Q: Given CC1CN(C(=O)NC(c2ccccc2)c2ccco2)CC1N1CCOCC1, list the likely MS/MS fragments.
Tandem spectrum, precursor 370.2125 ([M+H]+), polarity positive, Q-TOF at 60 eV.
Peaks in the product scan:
#1 peak 100.076 I=26 [C5H10NO+]
#2 peak 115.055 I=86
#3 peak 127.054 I=365 [C10H7+]
#4 peak 128.063 I=999 [C10H8+]
#5 peak 129.070 I=526 [C10H9+]
#6 peak 155.082 I=22 [C7H11N2O2+]
#7 peak 157.065 I=887 [C11H9O+]
